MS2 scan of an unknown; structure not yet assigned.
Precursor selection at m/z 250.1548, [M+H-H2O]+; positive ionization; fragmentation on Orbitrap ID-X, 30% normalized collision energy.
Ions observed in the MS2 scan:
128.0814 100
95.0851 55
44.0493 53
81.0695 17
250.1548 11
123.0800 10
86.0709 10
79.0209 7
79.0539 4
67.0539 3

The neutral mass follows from [M+H-H2O]+ as 250.1548 + 17.0033 = 267.1581 Da.
Entry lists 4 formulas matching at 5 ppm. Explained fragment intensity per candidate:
C13H21N3O3 -0.8 ppm, 97%
C8H22ClN7O +2.4 ppm, 53%
C7H22N7O2P +3.1 ppm, 97%
Result: C13H21N3O3 (-0.8 ppm, RDBE 5). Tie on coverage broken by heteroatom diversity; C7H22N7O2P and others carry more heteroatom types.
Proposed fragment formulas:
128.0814 C5H10N3O+, loss of C8H10O
123.0800 C8H11O+, loss of C5H9N3O
95.0851 C7H11+, loss of C6H9N3O2
86.0709 C3H8N3+, loss of C10H12O2
81.0695 C6H9+, loss of C7H11N3O2
79.0539 C6H7+, loss of C7H13N3O2
44.0493 C2H6N+, loss of C11H14N2O2
Interpreted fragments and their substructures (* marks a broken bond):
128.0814 *N(C)Cc1noc(C)n1
123.0800 *C(=O)CC1CCCCC1*
95.0851 *CC1CCCCC1*
81.0695 *C1CCCCC1*
The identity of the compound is C(=O)(CC1CCCCC1O)N(C)Cc1noc(C)n1, formula C13H21N3O3.
